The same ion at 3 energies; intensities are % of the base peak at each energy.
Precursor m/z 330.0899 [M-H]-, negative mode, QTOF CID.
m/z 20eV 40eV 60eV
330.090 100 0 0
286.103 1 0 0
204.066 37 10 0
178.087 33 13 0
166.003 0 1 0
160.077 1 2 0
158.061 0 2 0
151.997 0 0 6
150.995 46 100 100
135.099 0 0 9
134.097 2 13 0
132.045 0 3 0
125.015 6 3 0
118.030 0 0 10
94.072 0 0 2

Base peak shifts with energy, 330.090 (C18H17ClNO3-) first, then 150.995 (C8H4ClO-) at the top of the ramp.
{"formula": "C18H18ClNO3", "smiles": "CC(Cc1ccc(NC(=O)Cc2ccc(Cl)cc2)cc1)C(=O)O"}
